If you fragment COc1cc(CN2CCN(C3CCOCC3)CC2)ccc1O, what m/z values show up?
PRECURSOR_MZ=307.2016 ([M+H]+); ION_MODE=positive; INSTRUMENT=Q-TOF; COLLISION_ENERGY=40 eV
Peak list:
strong (>30%): 137.0605 [C8H9O2+]
medium (5-30%): 122.0370 [C7H6O2+] 171.1502 [C9H19N2O+] 94.0419 [C6H6O+]
Ion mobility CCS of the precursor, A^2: 181.2
